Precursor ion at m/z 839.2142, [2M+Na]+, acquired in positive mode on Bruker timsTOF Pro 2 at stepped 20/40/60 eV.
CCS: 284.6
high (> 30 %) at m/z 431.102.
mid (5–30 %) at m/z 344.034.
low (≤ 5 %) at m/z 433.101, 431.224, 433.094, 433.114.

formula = C19H22Cl2N4O2
precursor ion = C38H44Cl4N8NaO4+
